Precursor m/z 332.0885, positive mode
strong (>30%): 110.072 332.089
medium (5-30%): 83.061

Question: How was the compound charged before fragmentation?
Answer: [M+H]+
Question: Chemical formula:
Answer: C13H15F2N3O3S
Question: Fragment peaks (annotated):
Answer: 110.072 C5H8N3+, 83.061 C4H7N2+
Question: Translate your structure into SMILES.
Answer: Cc1cc(NS(=O)(=O)c2ccc(OCC(F)F)cc2)n(C)n1
Question: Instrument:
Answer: Bruker timsTOF Pro 2
Question: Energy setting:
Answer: stepped 20/40/60 eV
Question: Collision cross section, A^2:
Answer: 176.2
